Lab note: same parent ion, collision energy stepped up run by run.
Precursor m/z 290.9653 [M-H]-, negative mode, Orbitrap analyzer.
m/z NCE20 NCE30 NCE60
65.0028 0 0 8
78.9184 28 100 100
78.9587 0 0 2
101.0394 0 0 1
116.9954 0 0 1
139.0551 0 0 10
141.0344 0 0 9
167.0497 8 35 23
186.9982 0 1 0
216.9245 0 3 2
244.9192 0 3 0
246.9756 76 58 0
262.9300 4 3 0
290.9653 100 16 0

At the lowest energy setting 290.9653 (C13H8BrO3-) is the base peak; at the highest, 78.9184 (Br-) is.
fragments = 246.9756 C12H8BrO-; 167.0497 C12H7O-; 139.0551 C11H7-; 78.9184 Br-
formula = C13H9BrO3
class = Benzenoids > Benzene and substituted derivatives > Biphenyls and derivatives
smiles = c1(Br)cc(-c2ccccc2)cc(C(=O)O)c1O
name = 3-Bromo-5-phenylsalicylic acid
